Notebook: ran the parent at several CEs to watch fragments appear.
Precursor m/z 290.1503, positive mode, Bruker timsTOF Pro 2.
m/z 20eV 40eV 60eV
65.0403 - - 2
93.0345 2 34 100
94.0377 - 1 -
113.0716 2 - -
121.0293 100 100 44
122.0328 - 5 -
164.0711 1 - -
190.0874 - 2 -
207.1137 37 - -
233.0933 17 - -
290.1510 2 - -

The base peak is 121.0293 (C7H5O2+) when the collision energy is low and 93.0345 (C6H5O+) when it is high.
What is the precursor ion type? [M+H]+
Fragment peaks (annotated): 233.0933 C12H13N2O3+, 207.1137 C11H15N2O2+, 121.0293 C7H5O2+, 93.0345 C6H5O+
Which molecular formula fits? C15H19N3O3
What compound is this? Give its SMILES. C(=O)(NC1CC1)N1CCN(C(=O)c2cccc(O)c2)CC1
Compound: N-cyclopropyl-4-(3-hydroxybenzoyl)piperazine-1-carboxamide
